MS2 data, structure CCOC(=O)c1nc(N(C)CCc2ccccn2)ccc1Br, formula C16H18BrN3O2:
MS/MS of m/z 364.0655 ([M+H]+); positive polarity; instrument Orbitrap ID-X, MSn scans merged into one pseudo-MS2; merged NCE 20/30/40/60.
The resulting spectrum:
peak 51.0229 17
peak 52.0307 4
peak 55.0416 3 "C3H5N+"
peak 64.0181 8
peak 65.0260 4
peak 78.0338 25 "C5H4N+"
peak 79.0416 8 "C5H5N+"
peak 92.9334 24
peak 96.0443 27
peak 105.0447 3
peak 106.0525 25
peak 106.0650 100 "C7H8N+"
peak 116.9334 13
peak 143.9443 24
peak 184.9709 34 "C6H6BrN2+"
peak 212.9659 3 "C7H6BrN2O+"
peak 230.9765 25 "C7H8BrN2O2+"
peak 242.9765 3 "C8H8BrN2O2+"
peak 259.0076 5 "C9H12BrN2O2+"
peak 271.0078 7 "C10H12BrN2O2+"
